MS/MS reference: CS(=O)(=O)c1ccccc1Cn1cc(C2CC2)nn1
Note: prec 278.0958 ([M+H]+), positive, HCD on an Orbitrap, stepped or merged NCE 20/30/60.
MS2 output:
Large (30-100%): 107.0489; 169.0317 [C8H9O2S+]
Medium (5-30%): 78.0461 [C6H6+]; 79.0539 [C6H7+]; 109.0104 [C6H5S+]; 137.0054 [C7H5OS+]; 278.0958 [C13H16N3O2S+]
Small (0-5%): 95.0489
